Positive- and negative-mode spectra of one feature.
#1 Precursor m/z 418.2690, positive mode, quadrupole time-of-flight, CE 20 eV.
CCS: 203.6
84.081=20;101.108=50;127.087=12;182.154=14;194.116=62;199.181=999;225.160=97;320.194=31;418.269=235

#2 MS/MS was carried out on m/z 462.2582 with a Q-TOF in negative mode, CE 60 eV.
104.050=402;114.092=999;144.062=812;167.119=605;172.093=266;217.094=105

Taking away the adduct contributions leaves 417.2617 from 418.2690 as [M+H]+, 417.2600 from 462.2582 as [M+HCOO]-.
FORMULA: C21H34F3N3O2
FRAGMENTS: from the [M+H]+ precursor, 320.194 C15H25F3N3O+, 225.160 C12H21N2O2+, 199.181 C11H23N2O+, 194.116 C9H15F3N+, 101.108 C5H13N2+
SMILES: CCC(CC)C(=O)N1CCC(NC(=O)NC23CCC(C(F)(F)F)(CC2)CC3)CC1
